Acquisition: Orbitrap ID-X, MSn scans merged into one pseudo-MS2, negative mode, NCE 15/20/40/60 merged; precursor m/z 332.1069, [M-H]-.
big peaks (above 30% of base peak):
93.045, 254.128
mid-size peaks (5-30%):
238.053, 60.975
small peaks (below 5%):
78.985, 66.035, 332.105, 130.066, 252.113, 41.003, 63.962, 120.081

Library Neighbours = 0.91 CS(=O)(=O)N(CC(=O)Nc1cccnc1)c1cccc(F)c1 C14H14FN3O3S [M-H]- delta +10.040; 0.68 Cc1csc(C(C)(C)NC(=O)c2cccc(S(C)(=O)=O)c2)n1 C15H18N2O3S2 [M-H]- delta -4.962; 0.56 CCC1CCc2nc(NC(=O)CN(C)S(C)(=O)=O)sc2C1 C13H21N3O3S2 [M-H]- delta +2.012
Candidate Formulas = C12H23F3NO2PS (+0.8 ppm), C9H13F6N7 (+1.5 ppm), C16H19N3O3S (-1.6 ppm), C10H22Cl2FN5O2 (+2.2 ppm); 34 CHNOPSFCl formulas within 5 ppm
Formula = C16H19N3O3S
Smiles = Cc1ccc(C)c(N(CC(=O)Nc2cccnc2)S(C)(=O)=O)c1
Name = 2-[2,5-dimethyl(methylsulfonyl)anilino]-N-(3-pyridinyl)acetamide
